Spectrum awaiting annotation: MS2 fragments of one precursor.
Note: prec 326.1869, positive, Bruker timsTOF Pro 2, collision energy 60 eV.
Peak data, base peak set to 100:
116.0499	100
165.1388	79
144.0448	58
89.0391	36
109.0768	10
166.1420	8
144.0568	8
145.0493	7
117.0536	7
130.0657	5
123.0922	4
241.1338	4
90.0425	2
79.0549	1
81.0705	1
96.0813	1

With [M+H]+ as the ion type, we get M = 326.1869 - 1.0073 = 325.1796.
At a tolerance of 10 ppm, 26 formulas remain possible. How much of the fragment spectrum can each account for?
C16H24FN3O3 -1.7 ppm, 79%
C19H23N3O2 +1.8 ppm, 95%
C14H24ClN7 +4.5 ppm, 89%
C12H20FN9O +6.6 ppm, 95%
Equal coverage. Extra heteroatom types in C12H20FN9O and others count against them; C19H23N3O2 stands (+1.8 ppm, RDBE 10).
Subformula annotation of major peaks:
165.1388 C10H17N2+, loss of C9H7NO2
144.0448 C9H6NO+, loss of C10H18N2O
130.0657 C9H8N+, loss of C10H16N2O2
123.0922 C7H11N2+, loss of C12H13NO2
116.0499 C8H6N+, loss of C11H18N2O2
109.0768 C6H9N2+, loss of C13H15NO2
89.0391 C7H5+, loss of C12H19N3O2
Output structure N#CCc1ccc(C(=O)N2CCCCC2CN2CCCC2=O)cc1, formula C19H23N3O2.
